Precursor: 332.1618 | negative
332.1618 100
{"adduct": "[M-H]-", "neutral_mass": "333.1689", "formula": "C17H23N3O4", "instrument": "Orbitrap ID-X", "collision_energy": "NCE 20"}
